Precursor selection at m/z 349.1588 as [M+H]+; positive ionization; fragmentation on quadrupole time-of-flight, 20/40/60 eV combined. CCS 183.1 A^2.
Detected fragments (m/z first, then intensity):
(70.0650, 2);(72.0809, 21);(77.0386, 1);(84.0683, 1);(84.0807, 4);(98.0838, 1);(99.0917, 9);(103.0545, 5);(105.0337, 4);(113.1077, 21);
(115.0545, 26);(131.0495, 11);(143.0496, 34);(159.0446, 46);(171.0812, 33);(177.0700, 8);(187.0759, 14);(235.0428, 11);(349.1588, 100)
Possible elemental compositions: C18H24N2O3S (+2.2 ppm), C9H25ClN6O6 (-2.5 ppm), C21H20F4 (+4.1 ppm), C11H25FN2O9 (-8.3 ppm), C15H20N6O4 (-8.8 ppm); 67 CHNOPSFCl formulas within 10 ppm. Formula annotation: C18H24N2O3S. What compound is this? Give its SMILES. CCOc1ccc(S(=O)(=O)N2CCN(CC)CC2)c2ccccc12.
